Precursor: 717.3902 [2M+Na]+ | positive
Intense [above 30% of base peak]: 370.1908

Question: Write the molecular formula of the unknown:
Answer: C19H26FN3O2
Question: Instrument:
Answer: Bruker timsTOF Pro 2
Question: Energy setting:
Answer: 20/40/60 eV combined
Question: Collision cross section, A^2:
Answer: 280.0
